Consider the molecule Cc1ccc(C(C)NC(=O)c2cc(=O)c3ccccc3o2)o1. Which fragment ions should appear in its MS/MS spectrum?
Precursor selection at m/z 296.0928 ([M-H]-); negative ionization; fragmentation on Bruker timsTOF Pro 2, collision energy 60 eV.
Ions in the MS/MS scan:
Intense (over 30%) | 132.019, 145.029, 101.039, 224.044, 224.047
Moderate (5 to 30%) | 105.037
